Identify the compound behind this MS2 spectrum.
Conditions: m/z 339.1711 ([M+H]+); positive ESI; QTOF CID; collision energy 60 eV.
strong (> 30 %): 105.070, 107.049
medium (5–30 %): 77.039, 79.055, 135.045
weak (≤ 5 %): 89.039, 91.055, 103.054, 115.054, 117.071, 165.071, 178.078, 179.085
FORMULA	C20H22N2O3
SMILES	c1(CNC2CCN(Cc3ccc(C)cc3)C2=O)ccc(C(=O)O)cc1
